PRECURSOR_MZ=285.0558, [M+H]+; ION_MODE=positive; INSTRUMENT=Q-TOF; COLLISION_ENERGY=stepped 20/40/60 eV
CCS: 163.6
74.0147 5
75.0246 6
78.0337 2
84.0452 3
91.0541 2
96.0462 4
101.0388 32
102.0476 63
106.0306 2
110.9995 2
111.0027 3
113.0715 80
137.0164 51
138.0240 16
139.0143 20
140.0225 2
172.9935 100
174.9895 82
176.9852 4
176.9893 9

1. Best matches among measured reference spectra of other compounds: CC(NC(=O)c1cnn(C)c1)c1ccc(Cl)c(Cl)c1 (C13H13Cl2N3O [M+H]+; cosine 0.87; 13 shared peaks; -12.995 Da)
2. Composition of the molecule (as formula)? C13H14Cl2N2O
3. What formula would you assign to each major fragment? 172.9935 C8H7Cl2+; 138.0240 C8H7Cl+; 137.0164 C8H6Cl+; 113.0715 C5H9N2O+; 102.0476 C8H6+; 101.0388 C8H5+; 75.0246 C6H3+; 74.0147 C6H2+
4. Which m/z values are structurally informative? 91.0541 = benzyl/tropylium
5. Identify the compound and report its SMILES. Cc1cc(CNC(C)c2ccc(Cl)cc2Cl)no1
